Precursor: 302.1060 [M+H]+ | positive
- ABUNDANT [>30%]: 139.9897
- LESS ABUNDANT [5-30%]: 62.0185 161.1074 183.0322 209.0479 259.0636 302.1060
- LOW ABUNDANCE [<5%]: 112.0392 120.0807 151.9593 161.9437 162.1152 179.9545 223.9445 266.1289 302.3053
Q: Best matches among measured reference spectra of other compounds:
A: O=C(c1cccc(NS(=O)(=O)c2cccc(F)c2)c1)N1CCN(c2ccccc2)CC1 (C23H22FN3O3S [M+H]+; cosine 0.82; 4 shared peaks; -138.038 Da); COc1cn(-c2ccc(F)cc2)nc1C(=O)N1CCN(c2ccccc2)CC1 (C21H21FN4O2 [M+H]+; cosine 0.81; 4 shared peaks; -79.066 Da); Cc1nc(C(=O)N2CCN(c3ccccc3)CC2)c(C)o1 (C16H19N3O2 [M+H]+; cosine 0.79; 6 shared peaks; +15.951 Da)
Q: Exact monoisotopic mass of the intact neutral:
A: 301.0982
Q: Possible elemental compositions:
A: C16H16ClN3O (+1.8 ppm), C8H20ClN5O3S (+3.9 ppm), C15H21Cl2NO (-4.3 ppm); 17 CHNOPSFCl formulas within 5 ppm
Q: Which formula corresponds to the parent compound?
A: C16H16ClN3O
Q: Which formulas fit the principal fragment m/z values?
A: 259.0636 C14H12ClN2O+; 209.0479 C10H10ClN2O+; 183.0322 C8H8ClN2O+; 161.1074 C10H13N2+; 139.9897 C6H3ClNO+
Q: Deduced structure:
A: C1CN(C(=O)c2cccnc2Cl)CCN1c1ccccc1
Q: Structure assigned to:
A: 1-(2-CHLORONICOTINOYL)-4-PHENYLPIPERAZINE
Q: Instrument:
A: Orbitrap ID-X
Q: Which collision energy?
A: NCE 30
